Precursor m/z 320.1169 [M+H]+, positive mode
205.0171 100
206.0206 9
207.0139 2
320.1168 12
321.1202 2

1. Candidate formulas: C8H20Cl2FN7O (+1.8 ppm), C9H17F4N5OS (+2.0 ppm), C16H18ClN3O2 (+2.7 ppm), C12H22N3O3PS (-7.3 ppm), C8H19F2N5O4S (-9.3 ppm); 55 CHNOPSFCl formulas within 10 ppm
2. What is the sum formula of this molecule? C16H18ClN3O2
3. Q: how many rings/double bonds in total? 9
4. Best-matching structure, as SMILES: CC1CCOCCN1C(=O)c1cnn(-c2cccc(Cl)c2)c1
5. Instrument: Bruker timsTOF Pro 2
6. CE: 20 eV
7. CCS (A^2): 178.2
